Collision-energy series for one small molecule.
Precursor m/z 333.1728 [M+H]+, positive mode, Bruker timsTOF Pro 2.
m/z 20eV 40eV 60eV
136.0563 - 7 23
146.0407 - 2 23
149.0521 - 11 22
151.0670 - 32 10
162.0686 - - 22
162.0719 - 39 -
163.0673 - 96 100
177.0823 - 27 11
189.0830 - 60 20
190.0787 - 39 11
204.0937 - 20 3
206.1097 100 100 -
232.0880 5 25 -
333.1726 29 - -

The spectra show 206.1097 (C11H13FN3+) as the strongest signal at low energy, with 163.0673 (C9H8FN2+) taking its place at high energy.
Question: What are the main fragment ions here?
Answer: 232.0880 C12H11FN3O+; 206.1097 C11H13FN3+; 204.0937 C11H11FN3+; 190.0787 C10H9FN3+; 189.0830 C11H10FN2+; 177.0823 C10H10FN2+; 163.0673 C9H8FN2+; 162.0719 C10H9FN+
Question: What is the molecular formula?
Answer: C17H21FN4O2
Question: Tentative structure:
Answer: N#Cc1c(F)cccc1N1CCN(C(=O)NCC2CCCO2)CC1
Question: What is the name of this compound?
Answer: 4-(2-cyano-3-fluorophenyl)-N-[(oxolan-2-yl)methyl]piperazine-1-carboxamide
